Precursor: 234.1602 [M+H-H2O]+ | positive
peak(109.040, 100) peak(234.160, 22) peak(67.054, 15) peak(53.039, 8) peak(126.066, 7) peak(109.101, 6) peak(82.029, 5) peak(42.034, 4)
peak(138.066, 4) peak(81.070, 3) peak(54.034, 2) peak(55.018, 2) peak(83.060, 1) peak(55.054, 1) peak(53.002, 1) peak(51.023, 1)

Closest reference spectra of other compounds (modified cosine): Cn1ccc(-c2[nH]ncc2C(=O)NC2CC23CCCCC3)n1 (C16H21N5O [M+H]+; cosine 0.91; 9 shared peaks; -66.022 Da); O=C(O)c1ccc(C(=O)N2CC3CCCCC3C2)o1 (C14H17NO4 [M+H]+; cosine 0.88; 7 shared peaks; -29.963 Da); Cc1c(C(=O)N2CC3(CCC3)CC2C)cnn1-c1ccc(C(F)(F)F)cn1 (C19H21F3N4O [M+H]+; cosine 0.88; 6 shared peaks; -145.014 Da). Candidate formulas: C13H21N3O2 (+0.4 ppm), C8H22ClN7 (+3.8 ppm), C10H22FN3O3 (-4.1 ppm). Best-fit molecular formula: C13H21N3O2. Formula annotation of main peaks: 138.066 C6H8N3O+, 126.066 C5H8N3O+, 109.101 C8H13+, 109.040 C5H5N2O+, 82.029 C4H4NO+, 67.054 C5H7+, 53.039 C4H5+, 42.034 C2H4N+. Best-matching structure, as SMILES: Cn1cc(C(=O)NCC2(O)CCCCCC2)cn1. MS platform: Orbitrap ID-X, MSn scans merged into one pseudo-MS2. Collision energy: stepped or merged NCE 20/30/40/60.
